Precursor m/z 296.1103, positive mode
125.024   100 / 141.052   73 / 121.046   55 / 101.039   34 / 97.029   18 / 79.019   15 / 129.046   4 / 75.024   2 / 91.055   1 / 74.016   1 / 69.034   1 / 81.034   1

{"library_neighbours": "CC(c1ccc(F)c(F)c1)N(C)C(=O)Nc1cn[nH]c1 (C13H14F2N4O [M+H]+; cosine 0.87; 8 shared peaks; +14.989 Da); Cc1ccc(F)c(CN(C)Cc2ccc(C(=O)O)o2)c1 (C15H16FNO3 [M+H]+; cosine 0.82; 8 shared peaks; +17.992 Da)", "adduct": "[M+H]+", "candidate_formulas": "C10H13N7O4 (+0.4 ppm), C10H19ClFN5S (-1.2 ppm), C6H17F3N5O3P (+3.1 ppm), C15H15F2NO3 (+3.5 ppm); 31 CHNOPSFCl formulas within 10 ppm", "formula": "C15H15F2NO3", "fragments": "141.052 C8H7F2+, 125.024 C6H5O3+", "name": "5-({[1-(2,5-difluorophenyl)ethyl](methyl)amino}methyl)furan-2-carboxylic acid", "smiles": "C(=O)(O)c1ccc(CN(C)C(C)c2cc(F)ccc2F)o1", "instrument": "Bruker timsTOF Pro 2", "collision_energy": "40 eV", "ccs": "163.7"}
